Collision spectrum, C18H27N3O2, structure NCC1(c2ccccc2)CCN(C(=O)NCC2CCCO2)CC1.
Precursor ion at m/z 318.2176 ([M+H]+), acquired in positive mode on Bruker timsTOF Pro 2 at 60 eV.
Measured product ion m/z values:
++, 5-30%: [103.0542 [C8H7+] 117.0588 [C8H7N+] 127.0543 [C10H7+] 132.0816 [C9H10N+] 141.0702 [C11H9+] 142.0781 [C11H10+] 145.1021 [C11H13+] 174.1280 [C12H16N+]]
+++, above 30% of base peak: [82.0653 [C5H8N+] 91.0545 [C7H7+] 105.0702 [C8H9+] 115.0546 [C9H7+] 117.0699 [C9H9+] 128.0628 [C10H8+] 129.0701 [C10H9+] 130.0724 [C5H10N2O2+]]
